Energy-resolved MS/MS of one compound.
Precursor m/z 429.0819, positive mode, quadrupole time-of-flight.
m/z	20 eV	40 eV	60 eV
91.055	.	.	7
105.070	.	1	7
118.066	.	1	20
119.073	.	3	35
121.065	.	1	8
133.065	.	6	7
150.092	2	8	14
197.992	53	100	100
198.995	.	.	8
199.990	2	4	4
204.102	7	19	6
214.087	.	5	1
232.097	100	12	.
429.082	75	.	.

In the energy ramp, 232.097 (C13H14NO3+) starts as the base peak and 197.992 (C8H9BrN+) ends as it.
In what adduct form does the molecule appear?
[M+H]+
What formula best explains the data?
C21H21BrN2O3
Structure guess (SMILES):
Cc1cc(N2CC(C(=O)N3CCc4ccc(O)cc4C3)CC2=O)ccc1Br
